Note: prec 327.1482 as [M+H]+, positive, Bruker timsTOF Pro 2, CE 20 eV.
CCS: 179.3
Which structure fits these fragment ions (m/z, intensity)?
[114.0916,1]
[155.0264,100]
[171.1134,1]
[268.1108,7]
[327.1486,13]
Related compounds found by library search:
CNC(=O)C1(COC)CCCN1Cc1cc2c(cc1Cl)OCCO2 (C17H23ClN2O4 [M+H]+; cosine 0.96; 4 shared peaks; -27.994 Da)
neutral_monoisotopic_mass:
326.1397
Formula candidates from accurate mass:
C14H19F5N2O (-2.5 ppm), C16H23ClN2O3 (+3.7 ppm), C15H23N2O4P (+4.2 ppm), C14H25ClF2N2S (+4.4 ppm), C11H23FN4O4S (-4.5 ppm); 45 CHNOPSFCl formulas within 10 ppm
What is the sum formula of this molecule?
C16H23ClN2O3
Structure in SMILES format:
CNC(=O)C1(COC)CCCN1Cc1ccc(OC)c(Cl)c1
